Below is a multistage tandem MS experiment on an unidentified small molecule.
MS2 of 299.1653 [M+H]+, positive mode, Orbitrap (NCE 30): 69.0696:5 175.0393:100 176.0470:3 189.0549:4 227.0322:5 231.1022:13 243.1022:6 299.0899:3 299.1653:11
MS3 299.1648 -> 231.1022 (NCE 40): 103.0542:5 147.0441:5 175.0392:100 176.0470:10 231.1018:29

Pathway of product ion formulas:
C19H23O3+ -(C5H8)-> C14H15O3+
Formula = C19H22O3
Name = Ostruthin
Smiles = CC(C)=CCCC(C)=CCc1cc2ccc(=O)oc2cc1O
Main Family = Apiaceae
